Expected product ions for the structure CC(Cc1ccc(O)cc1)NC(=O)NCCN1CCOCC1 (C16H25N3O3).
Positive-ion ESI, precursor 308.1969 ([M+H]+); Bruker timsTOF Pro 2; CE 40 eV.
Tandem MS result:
(70.0658;6), (84.0811;4), (87.0557;67), (88.0760;3), (107.0495;65), (112.0754;2), (113.0713;5), (114.0919;100), (131.1183;6), (135.0811;38), (157.0977;61), (221.1288;9)
